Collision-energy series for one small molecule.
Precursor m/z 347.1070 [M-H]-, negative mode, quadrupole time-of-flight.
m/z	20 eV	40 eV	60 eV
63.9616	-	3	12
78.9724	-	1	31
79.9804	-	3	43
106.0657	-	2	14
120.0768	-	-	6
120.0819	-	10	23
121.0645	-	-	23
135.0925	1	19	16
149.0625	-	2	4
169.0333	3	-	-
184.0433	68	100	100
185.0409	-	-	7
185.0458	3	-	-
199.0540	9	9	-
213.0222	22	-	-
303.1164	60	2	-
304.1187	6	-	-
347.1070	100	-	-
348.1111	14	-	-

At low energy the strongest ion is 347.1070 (C17H19N2O4S-), but at high energy 184.0433 (C8H10NO2S-) outgrows it.
formula	C17H20N2O4S
smiles	OC(=O)c1cc(C)c(C)c(S(=O)(=O)NCc2ncccc2CC)c1
